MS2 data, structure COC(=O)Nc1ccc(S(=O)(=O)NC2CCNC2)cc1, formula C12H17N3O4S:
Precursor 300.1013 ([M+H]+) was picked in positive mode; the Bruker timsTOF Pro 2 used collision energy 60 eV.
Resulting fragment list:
70.0665 (2, C4H8N+), 77.0400 (7, C6H5+), 78.0346 (4), 79.0426 (34), 90.0346 (10, C6H4N+), 91.0420 (5, C6H5N+), 94.0654 (6, C6H8N+), 107.0371 (13, C6H5NO+), 122.0607 (5, C7H8NO+), 135.0323 (100, C7H5NO2+)
Ion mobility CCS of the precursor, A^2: 172.7
